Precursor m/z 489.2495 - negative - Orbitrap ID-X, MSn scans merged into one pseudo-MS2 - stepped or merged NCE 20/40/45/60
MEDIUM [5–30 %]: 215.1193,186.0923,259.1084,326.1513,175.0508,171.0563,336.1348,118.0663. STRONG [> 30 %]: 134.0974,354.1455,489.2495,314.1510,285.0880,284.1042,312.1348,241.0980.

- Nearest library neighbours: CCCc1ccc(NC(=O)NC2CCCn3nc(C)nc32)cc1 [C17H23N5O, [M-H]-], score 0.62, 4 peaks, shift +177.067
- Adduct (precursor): [M-H]-
- Formula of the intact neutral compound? C28H34N4O4
- Assign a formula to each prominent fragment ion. 354.1455 C19H20N3O4-, 314.1510 C17H20N3O3-, 312.1348 C17H18N3O3-, 285.0880 C15H13N2O4-, 284.1042 C15H14N3O3-, 241.0980 C14H13N2O2-, 215.1193 C13H15N2O-, 134.0974 C9H12N-
- Which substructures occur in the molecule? amide, lactam, aniline nitrogen, benzene ring, piperidine, morpholine
- What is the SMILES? CC(C)c1ccc(NC(=O)CN2C(=O)C3CCCCN3c3ccc(C(=O)N4CCOCC4)cc32)cc1
